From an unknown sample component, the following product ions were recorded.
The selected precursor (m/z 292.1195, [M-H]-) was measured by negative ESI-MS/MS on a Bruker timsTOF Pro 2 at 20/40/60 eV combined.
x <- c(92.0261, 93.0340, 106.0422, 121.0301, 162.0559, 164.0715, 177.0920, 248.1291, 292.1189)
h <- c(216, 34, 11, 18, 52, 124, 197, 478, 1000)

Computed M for [M-H]-: 292.1195 + 1.0073 = 293.1268
10 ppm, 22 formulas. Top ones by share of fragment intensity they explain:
C8H19N7O3S -0.8 ppm, 100%
C15H19NO5 +1.5 ppm, 100%
C8H16FN7O4 +6.8 ppm, 100%
Result: C15H19NO5 (+1.5 ppm, RDBE 7). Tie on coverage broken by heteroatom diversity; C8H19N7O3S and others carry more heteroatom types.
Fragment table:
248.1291 C14H18NO3-, loss of carbon dioxide (CO2)
177.0920 C11H13O2-, loss of C4H5NO3
164.0715 C9H10NO2-, loss of C6H8O3
162.0559 C9H8NO2-, loss of C6H10O3
93.0340 C6H5O-, loss of C9H13NO4
92.0261 C6H4O-, loss of C9H14NO4
Explained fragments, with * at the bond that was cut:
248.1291 *C(C)NC(=O)c1cccc(OCC2CCCO2)c1
177.0920 *c1cccc(OCC2CCCO2)c1
164.0715 *Oc1cccc(C(=O)NC(*)C)c1
162.0559 *Oc1cccc(C(=O)NC(*)C)c1
Assigned: (2S)-2-({3-[(oxolan-2-yl)methoxy]phenyl}formamido)propanoic acid / C15H19NO5 / CC(NC(=O)c1cccc(OCC2CCCO2)c1)C(=O)O
